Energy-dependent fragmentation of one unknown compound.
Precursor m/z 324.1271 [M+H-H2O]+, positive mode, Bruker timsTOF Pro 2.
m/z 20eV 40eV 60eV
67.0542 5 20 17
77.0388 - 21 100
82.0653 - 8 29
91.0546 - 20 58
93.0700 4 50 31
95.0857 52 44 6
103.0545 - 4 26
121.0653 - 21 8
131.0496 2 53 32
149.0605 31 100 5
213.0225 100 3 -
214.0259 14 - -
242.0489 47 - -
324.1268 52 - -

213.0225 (C9H9O4S+) is most intense at low collision energy but is overtaken by 77.0388 (C6H5+) at high collision energy.
Which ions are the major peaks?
242.0489 C10H12NO4S+; 213.0225 C9H9O4S+; 149.0605 C9H9O2+; 131.0496 C9H7O+; 121.0653 C8H9O+; 103.0545 C8H7+; 95.0857 C7H11+; 93.0700 C7H9+
What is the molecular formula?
C16H23NO5S
Compound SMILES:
Cc1ccc(S(=O)(=O)NCCCC2(O)CCC2)c(C)c1C(=O)O
